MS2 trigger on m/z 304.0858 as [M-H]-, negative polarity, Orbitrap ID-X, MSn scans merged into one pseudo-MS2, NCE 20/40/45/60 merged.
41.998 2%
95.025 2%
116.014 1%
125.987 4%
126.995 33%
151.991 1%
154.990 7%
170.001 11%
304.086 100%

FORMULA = C15H16ClN3O2
FRAGMENTS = 170.001 C7H5ClNO2-, 154.990 C7H4ClO2-, 126.995 C6H4ClO-
DIAGNOSTIC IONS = 41.998 = cyanate
RDBE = 9
SMILES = Cn1ncc2c1CCCN(C(=O)c1ccc(Cl)cc1O)C2
